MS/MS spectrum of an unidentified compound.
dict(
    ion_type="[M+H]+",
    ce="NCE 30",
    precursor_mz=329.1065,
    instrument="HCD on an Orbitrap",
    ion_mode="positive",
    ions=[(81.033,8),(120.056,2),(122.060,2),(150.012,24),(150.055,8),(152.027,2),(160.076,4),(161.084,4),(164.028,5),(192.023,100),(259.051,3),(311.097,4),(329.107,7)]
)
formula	C16H16N4O2S
smiles	CCOc1ccc(NC(=O)CSc2nnc3ccccn23)cc1
